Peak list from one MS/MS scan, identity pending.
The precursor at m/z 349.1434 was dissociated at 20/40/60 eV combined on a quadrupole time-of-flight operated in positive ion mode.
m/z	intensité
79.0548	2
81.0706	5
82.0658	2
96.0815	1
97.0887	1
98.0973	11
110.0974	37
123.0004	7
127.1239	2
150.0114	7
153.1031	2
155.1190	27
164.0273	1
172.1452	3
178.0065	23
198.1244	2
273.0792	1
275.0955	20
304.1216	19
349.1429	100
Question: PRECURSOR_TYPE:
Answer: [M+H]+
Question: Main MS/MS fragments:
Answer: 304.1216 C16H19ClN3O+, 275.0955 C15H16ClN2O+, 178.0065 C9H5ClNO+, 155.1190 C8H15N2O+, 110.0974 C7H12N+
Question: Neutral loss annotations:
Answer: CH3NO (formamide (or NH3 + CO)) to 304.1216
Question: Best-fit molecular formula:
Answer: C17H21ClN4O2
Question: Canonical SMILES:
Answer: CC1C(NC(=O)c2cc3cc(Cl)ccc3[nH]2)CCCN1CC(N)=O
